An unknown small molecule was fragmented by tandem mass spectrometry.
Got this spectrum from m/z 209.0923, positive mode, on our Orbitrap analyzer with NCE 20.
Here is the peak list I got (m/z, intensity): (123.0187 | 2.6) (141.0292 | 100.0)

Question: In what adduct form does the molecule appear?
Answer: [M+H]+
Question: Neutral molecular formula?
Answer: C10H12N2O3
Question: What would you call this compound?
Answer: 6-(Cyclopentyloxy)pyridazine-3-carboxylic acid
Question: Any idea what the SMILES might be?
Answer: C1(Oc2ccc(C(=O)O)nn2)CCCC1
